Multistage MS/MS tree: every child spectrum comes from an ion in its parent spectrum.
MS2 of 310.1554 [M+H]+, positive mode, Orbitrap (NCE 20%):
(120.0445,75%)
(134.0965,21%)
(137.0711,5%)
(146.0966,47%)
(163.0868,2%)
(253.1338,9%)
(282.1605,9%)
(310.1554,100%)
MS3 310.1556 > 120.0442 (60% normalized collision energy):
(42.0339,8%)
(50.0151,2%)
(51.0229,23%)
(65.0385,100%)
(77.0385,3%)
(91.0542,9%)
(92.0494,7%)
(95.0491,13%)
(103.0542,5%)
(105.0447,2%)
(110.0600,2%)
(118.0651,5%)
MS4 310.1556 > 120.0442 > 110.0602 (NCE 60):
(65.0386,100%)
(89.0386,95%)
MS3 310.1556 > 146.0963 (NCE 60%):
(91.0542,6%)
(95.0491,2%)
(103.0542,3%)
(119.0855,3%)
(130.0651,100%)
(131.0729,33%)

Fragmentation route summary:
C18H20N3O2+ -(C11H14N2O)-> C7H6NO+
C18H20N3O2+ -(C8H8N2O2)-> C10H12N+
Assigned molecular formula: C18H19N3O2. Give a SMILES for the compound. Cc1ccc(N2CCN(C(=O)c3ccc(C)nc3)CC2=O)cc1.
